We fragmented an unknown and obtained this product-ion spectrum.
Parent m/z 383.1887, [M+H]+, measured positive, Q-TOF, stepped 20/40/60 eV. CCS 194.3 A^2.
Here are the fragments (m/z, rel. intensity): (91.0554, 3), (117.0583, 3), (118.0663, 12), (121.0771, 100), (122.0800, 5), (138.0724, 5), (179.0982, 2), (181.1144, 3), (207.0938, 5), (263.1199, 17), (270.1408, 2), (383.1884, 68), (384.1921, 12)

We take [M+H]+, so the intact neutral weighs 383.1887 - 1.0073 = 382.1814 Da.
Formula: C21H23FN4O2, +2.4 ppm, RDBE 12 (one of 77 candidates at 10 ppm).
Observed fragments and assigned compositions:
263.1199 C14H16FN2O2+, loss of C7H8N2
207.0938 C11H12FN2O+, loss of C10H12N2O
138.0724 C8H9FN+, loss of C13H15N3O2
Which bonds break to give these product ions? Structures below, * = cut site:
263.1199 *C(=O)CC(*)C(=O)N1CCN(c2ccccc2F)CC1
207.0938 *C(=O)N1CCN(c2ccccc2F)CC1
Confirmed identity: rac-(4R,5R)-4-[4-(2-fluorophenyl)piperazine-1-carbonyl]-1-methyl-5-(pyridin-3-yl)pyrrolidin-2-one, C21H23FN4O2, CN1C(=O)CC(C(=O)N2CCN(c3ccccc3F)CC2)C1c1cccnc1
